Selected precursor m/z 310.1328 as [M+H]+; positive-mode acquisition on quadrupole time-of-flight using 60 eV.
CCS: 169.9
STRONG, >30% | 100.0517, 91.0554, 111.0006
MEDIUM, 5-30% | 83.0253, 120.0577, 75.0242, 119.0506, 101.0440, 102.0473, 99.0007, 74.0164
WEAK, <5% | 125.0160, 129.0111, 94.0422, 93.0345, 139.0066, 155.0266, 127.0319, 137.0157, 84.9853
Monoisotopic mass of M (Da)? 309.1244. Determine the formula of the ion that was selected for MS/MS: C15H21ClN3O2+. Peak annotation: 119.0506 C8H7O+; 111.0006 C6H4Cl+; 100.0517 C3H6N3O+; 99.0007 C5H4Cl+; 91.0554 C7H7+; 83.0253 C3H3N2O+; 75.0242 C6H3+; 74.0164 C6H2+. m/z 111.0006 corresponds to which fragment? C6H4Cl+. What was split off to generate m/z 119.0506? C7H14ClN3O. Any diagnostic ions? 125.0160 = chlorobenzyl. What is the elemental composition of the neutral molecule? C15H20ClN3O2. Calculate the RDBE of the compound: 7. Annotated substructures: benzene ring; aryl chloride. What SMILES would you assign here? Cc1nn(C(C)(C)C)c(=O)n1CCOc1ccccc1Cl.
